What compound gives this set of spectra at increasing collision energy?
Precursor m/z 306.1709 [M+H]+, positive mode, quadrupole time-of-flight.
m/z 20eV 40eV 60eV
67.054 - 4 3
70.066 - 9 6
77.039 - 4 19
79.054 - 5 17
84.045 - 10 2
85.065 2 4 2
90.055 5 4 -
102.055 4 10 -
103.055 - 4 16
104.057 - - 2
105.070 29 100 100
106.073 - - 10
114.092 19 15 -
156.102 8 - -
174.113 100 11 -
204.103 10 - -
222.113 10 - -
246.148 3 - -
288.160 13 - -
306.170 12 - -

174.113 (C8H16NO3+) rules the low-energy spectrum, and 105.070 (C8H9+) rules the high-energy one.
Annotate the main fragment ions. 288.160 C17H22NO3+; 222.113 C12H16NO3+; 174.113 C8H16NO3+; 114.092 C6H12NO+; 105.070 C8H9+; 103.055 C8H7+; 79.054 C6H7+; 77.039 C6H5+
Molecular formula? C17H23NO4
Candidate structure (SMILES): Cc1ccccc1CC(=O)N(CCC(=O)O)C1CCOCC1
Known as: 3-[2-(2-methylphenyl)-N-(oxan-4-yl)acetamido]propanoic acid
